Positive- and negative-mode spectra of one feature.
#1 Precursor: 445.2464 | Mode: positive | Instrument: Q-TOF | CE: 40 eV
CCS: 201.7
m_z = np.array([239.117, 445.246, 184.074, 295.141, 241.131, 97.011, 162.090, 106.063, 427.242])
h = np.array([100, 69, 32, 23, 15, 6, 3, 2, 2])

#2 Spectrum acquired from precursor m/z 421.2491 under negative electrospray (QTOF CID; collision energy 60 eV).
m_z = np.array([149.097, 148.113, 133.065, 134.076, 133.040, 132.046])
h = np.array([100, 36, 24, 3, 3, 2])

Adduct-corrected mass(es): 422.2572 from 445.2464 as [M+Na]+, 422.2564 from 421.2491 as [M-H]-.
{"formula": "C26H34N2O3", "fragments": "from the [M+Na]+ precursor, 295.141 C16H20N2NaO2+; 241.131 C13H18N2NaO+; 239.117 C15H15N2O+; 184.074 C10H11NNaO+", "smiles": "CC(Oc1cccc(C(C)(C)C)c1)C(=O)N1CCC(C(=O)NCc2ccccc2)CC1"}
